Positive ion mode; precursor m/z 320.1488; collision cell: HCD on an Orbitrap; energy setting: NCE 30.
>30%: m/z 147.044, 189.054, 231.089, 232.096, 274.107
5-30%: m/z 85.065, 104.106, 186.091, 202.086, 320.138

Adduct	[M+H]+
Candidate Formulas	C15H23F2NO2S (-0.7 ppm), C12H22ClN5O3 (+1.3 ppm), C17H21NO5 (-1.4 ppm), C18H22FNOS (+2.9 ppm), C14H22FNO6 (-5.0 ppm); 18 CHNOPSFCl formulas within 5 ppm
Formula	C17H21NO5
Smiles	CCOCCCN1C(=O)C(O)=C(C(C)=O)C1c1ccc(O)cc1
